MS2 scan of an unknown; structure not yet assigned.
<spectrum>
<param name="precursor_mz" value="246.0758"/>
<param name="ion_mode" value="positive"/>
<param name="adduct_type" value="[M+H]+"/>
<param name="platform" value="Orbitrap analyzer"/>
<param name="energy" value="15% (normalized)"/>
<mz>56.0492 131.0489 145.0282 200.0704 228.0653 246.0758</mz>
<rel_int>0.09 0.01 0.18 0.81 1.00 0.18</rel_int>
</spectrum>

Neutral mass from [M+H]+: 246.0758 - 1.0073 = 245.0685 Da.
Mass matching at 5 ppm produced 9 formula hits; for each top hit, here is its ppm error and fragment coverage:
C11H13F2NOS -0.3 ppm, 53%
C13H11NO4 -1.2 ppm, 100%
C5H13ClFN5O3 -2.3 ppm, 99%
Most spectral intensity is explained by C13H11NO4; it sits at -1.2 ppm with RDBE 9.
Identify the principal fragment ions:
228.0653 C13H10NO3+, loss of water (H2O)
200.0704 C12H10NO2+, loss of formic acid (or H2O + CO) (CH2O2)
145.0282 C9H5O2+, loss of C4H7NO2
56.0492 C3H6N+, loss of C10H6O4
Substructure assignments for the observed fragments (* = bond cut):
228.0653 *C(=O)C1(NC(=O)c2cc3ccccc3o2)CC1
200.0704 *C1(NC(=O)c2cc3ccccc3o2)CC1
145.0282 *C(=O)c1cc2ccccc2o1
56.0492 *NC1(*)CC1
The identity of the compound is c1ccc2oc(C(=O)NC3(C(=O)O)CC3)cc2c1, formula C13H11NO4.
